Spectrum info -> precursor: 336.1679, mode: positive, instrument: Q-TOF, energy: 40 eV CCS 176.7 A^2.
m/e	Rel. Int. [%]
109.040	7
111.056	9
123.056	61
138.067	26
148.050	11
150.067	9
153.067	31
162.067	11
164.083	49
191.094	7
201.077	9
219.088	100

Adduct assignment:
[M+H]+
Neutral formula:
C15H21N5O4
Exercise: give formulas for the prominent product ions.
164.083 C8H10N3O+; 153.067 C7H9N2O2+; 123.056 C6H7N2O+
Which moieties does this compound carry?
amide; methoxy; pyrazole
SMILES:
COCc1nn(C)cc1C(=O)NC1COCC1Oc1cnn(C)c1
Q: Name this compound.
3-(methoxymethyl)-1-methyl-N-[(3S,4S)-4-[(1-methyl-1H-pyrazol-4-yl)oxy]oxolan-3-yl]-1H-pyrazole-4-carboxamide
